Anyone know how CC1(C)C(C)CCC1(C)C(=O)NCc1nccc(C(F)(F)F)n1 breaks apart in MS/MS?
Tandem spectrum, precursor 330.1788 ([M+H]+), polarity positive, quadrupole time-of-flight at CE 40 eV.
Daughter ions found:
above 30% of base peak: 83.086 [C6H11+]; 125.133 [C9H17+]
5-30%: 69.071 [C5H9+]
below 5%: 178.060 [C6H7F3N3+]
